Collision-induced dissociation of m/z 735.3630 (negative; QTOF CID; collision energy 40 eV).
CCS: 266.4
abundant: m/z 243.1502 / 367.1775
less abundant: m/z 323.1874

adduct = [2M-H]-
formula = C20H24N4O3
groups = carboxylic acid, amide, tertiary amine, benzene ring, pyrrolidine, pyrazole
smiles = O=C(O)Cn1ccc(NC(=O)C2CN(Cc3ccccc3)CC23CCC3)n1
